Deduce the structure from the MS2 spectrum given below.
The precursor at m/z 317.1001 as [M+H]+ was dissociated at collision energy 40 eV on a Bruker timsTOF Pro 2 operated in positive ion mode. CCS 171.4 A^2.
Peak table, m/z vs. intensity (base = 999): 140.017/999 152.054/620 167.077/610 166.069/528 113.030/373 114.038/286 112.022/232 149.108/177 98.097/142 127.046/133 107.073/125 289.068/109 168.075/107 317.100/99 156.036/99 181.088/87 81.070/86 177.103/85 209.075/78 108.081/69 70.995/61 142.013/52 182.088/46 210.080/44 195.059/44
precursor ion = C13H21N2O3S2+
formula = C13H20N2O3S2
groups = amide, thiazole
name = N-{[1-(methanesulfonylmethyl)cyclobutyl]methyl}-2,4-dimethyl-1,3-thiazole-5-carboxamide
smiles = Cc1nc(C)c(C(=O)NCC2(CS(C)(=O)=O)CCC2)s1
